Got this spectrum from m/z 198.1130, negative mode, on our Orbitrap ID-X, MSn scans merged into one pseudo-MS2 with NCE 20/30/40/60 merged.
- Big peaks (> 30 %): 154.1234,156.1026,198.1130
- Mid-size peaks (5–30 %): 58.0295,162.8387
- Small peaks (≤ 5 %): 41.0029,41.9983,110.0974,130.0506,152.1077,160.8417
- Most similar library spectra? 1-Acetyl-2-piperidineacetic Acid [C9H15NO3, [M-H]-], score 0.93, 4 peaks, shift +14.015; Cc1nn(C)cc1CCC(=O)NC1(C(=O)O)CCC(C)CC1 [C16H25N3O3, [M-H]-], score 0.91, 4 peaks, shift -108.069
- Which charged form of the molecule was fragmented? [M-H]-
- Which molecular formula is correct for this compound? C10H17NO3
- Fragmentation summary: 156.1026 C8H14NO2-; 154.1234 C9H16NO-; 58.0295 C2H4NO-; 41.9983 CNO-
- Informative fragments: 41.9983 = cyanate
- Ring/double-bond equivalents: 3
- What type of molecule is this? Carboxylic acids and derivatives
- Write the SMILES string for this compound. CC(=O)NC1(C(=O)O)CCC(C)CC1
